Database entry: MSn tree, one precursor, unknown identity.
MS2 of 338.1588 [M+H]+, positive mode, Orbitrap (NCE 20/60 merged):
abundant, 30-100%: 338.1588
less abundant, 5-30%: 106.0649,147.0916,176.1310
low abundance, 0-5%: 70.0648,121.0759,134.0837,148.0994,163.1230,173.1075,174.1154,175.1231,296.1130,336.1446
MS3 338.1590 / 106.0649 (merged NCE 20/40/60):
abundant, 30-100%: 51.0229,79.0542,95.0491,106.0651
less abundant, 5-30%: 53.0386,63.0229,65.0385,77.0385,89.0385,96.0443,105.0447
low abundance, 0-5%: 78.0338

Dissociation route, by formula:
C16H19F3N5+, minus C9H11F3N4 gives C7H8N+
Question: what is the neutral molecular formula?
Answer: C16H18F3N5
Question: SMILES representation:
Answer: Cc1cc(CNc2nccc(C(F)(F)F)n2)cc(N2CCCC2)n1
